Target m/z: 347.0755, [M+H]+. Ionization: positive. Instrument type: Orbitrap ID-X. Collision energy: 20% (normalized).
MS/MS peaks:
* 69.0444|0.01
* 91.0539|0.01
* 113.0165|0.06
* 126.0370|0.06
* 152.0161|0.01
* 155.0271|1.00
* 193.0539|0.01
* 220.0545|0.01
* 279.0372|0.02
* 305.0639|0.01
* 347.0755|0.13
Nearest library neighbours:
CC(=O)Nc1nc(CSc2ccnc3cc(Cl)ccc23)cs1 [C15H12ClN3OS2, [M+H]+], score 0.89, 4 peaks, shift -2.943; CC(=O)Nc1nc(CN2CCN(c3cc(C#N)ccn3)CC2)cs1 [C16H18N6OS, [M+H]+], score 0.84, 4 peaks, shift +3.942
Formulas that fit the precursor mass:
C11H15FN6O2S2 (+0.1 ppm), C9H17F2N4O4PS (+1.7 ppm), C14H14N6OS2 (+3.4 ppm), C10H14N6O6S (-3.8 ppm), C12H17F3O6S (-4.5 ppm); 60 CHNOPSFCl formulas within 5 ppm
Empirical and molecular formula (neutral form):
C14H14N6OS2
Looking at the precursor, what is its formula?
C14H15N6OS2+
What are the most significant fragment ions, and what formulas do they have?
155.0271 C6H7N2OS+, 113.0165 C4H5N2S+
Which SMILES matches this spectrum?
CC(=O)Nc1nc(CSc2nnc(-c3ccncc3)n2C)cs1
